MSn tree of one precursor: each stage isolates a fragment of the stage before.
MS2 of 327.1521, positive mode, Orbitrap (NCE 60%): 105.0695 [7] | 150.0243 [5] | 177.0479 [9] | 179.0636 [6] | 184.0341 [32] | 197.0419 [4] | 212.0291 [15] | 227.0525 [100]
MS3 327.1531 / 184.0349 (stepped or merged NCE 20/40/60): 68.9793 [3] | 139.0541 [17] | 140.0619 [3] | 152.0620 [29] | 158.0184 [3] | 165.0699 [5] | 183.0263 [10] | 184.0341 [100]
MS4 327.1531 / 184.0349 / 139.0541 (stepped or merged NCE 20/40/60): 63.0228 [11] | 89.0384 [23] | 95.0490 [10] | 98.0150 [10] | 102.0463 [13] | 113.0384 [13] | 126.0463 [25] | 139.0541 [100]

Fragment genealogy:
C19H23N2OS+, minus C7H15N2O gives C12H8S+, minus CHS gives C11H7+
Q: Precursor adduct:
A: [M+H]+
Q: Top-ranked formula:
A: C19H22N2OS
Q: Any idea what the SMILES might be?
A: Cc1ccc(Sc2ccccc2C(=O)N2CCN(C)CC2)cc1
Q: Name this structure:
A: 1-methyl-4-{2-[(4-methylphenyl)sulfanyl]benzoyl}piperazine
